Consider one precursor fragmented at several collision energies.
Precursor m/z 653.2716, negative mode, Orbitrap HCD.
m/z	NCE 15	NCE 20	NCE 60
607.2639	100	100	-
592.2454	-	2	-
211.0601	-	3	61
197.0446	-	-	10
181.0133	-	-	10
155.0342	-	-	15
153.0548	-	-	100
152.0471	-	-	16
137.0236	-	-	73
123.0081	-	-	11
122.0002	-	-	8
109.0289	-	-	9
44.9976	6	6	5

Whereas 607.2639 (C33H39N2O9-) is the most intense fragment under gentle conditions, 153.0548 (C8H9O3-) prevails under harsh ones.
Precursor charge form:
[M+HCOO]-
Q: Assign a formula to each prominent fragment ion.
607.2639 C33H39N2O9-, 211.0601 C10H11O5-, 155.0342 C7H7O4-, 153.0548 C8H9O3-, 152.0471 C8H8O3-
State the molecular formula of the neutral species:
C33H40N2O9
Translate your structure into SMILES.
COC(=O)C1C2CC3c4[nH]c5cc(OC)ccc5c4CCN3CC2CC(OC(=O)c2cc(OC)c(OC)c(OC)c2)C1OC
Identify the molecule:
reserpine
